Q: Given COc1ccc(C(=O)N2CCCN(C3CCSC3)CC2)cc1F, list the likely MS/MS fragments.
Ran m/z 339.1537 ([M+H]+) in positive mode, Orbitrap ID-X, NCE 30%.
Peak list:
BIG PEAKS, 30-100%: 87.026 [C4H7S+],153.035 [C8H6FO2+],210.093 [C11H13FNO2+],339.153 [C17H24FN2O2S+] | MID-SIZE PEAKS, 5-30%: 253.135 [C13H18FN2O2+] | SMALL PEAKS, 0-5%: 142.068 [C7H12NS+],185.111 [C9H17N2S+],243.111,296.112 [C15H19FNO2S+]
